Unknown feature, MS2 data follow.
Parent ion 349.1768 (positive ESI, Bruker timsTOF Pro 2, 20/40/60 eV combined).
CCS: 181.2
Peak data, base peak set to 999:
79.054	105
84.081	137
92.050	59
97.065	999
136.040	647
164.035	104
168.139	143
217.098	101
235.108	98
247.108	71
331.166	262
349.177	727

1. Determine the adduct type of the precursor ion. [M+H]+
2. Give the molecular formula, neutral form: C18H24N2O5
3. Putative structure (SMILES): COC(=O)c1ccc(C(=O)N2CC(C)(C)OC3(CCCOC3)C2)nc1
